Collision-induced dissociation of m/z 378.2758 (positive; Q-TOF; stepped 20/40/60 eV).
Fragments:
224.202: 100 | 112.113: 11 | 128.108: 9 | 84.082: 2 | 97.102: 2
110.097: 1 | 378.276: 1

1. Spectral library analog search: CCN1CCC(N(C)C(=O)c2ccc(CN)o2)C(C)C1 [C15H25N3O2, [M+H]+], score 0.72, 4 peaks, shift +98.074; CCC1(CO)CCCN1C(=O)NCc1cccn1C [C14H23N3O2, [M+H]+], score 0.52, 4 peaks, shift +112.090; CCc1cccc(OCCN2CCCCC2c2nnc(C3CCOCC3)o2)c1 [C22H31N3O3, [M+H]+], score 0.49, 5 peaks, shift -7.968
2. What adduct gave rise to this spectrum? [M+H]+
3. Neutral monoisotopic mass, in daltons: 377.2678
4. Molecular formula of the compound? C21H35N3O3
5. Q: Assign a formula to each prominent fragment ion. 224.202 C14H26NO+; 128.108 C7H14NO+; 112.113 C7H14N+
6. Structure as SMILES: C1CCCC(OCCN2CCCCC2c2nnc(C3CCOCC3)o2)CC1
